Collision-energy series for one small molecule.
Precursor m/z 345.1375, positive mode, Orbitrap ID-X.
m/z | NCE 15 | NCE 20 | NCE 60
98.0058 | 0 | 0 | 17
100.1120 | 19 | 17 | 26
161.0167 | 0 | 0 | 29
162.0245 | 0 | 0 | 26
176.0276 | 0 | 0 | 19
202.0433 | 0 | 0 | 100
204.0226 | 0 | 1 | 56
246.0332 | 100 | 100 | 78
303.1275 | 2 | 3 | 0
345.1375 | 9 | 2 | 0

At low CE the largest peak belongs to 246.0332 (C11H8N3O2S+); by high CE, 202.0433 (C10H8N3S+) is largest.
Adduct	[M+H]+
Fragments	246.0332 C11H8N3O2S+; 204.0226 C9H6N3OS+; 202.0433 C10H8N3S+; 176.0276 C8H6N3S+; 162.0245 C8H6N2S+; 161.0167 C8H5N2S+; 100.1120 C6H14N+
Formula	C17H20N4O2S
Smiles	CC(=O)Nc1c(-c2ccccn2)nsc1C(=O)N1CCC(C)CC1
Name	N-[5-(4-METHYLPIPERIDINE-1-CARBONYL)-3-(PYRIDIN-2-YL)-1,2-THIAZOL-4-YL]ACETAMIDE
